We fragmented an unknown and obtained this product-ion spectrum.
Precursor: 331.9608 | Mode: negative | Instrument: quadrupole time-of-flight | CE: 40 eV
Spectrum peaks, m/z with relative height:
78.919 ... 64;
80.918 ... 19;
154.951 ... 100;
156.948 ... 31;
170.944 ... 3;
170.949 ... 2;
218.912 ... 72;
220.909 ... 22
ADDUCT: [M-H]-
FORMULA: C11H12BrNO4S
SMILES: O=C(O)C1CCCN1S(=O)(=O)c1ccc(Br)cc1
